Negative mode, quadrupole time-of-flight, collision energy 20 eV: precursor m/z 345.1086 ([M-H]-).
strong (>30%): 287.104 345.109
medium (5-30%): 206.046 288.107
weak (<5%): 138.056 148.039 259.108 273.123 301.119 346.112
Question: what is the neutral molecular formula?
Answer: C17H18N2O6
Question: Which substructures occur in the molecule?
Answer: carboxylic acid, amide, benzene ring
Question: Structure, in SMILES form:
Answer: O=C(O)COc1cccc(CNC(=O)c2ncoc2C2CCCO2)c1
